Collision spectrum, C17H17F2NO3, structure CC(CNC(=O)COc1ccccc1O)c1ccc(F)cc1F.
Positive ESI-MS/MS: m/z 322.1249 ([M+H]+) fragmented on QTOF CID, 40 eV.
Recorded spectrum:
127.0363, 100 "C7H5F2+" | 154.0594, 24 "C9H8F2+" | 95.0500, 15 | 153.0517, 10 "C9H7F2+" | 141.0516, 8 "C8H7F2+" | 155.0669, 7 "C9H9F2+" | 123.0450, 7
Collision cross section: 170.0
